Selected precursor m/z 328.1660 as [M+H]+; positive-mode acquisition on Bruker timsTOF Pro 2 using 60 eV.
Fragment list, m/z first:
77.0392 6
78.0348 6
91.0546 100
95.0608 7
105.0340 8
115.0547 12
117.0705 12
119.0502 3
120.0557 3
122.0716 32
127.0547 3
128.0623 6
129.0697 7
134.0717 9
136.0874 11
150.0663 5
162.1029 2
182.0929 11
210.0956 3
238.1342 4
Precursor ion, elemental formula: C18H22N3O3+
The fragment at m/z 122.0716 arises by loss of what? C12H14O3
Formula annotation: C18H21N3O3
What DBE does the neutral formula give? 10
Assigned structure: C1CC(c2ccccc2)C(c2nnc3n2CCC(C(=O)OC)C3)O1
